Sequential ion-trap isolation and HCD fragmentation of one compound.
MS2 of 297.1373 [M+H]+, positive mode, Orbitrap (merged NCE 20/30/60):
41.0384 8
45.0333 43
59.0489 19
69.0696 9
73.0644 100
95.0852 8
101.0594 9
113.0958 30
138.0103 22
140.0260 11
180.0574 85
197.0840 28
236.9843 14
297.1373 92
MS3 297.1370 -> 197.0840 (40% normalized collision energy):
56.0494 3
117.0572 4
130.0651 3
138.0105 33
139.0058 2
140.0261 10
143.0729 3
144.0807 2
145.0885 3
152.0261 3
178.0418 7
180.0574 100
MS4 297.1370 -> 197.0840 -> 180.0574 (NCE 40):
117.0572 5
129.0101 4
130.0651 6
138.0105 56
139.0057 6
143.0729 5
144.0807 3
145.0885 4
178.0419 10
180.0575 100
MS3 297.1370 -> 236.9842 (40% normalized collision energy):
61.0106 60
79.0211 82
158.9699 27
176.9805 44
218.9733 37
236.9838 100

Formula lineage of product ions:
C15H22ClN2O2+ -(C5H8O2)-> C10H14ClN2+ -(H3N)-> C10H11ClN+
C15H22ClN2O2+ -(C2H20O)-> C13H2ClN2O+
Question: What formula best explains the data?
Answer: C15H21ClN2O2
Question: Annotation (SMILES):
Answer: COCC(C)C(=O)NC1CCN(c2ccc(Cl)cc2)C1
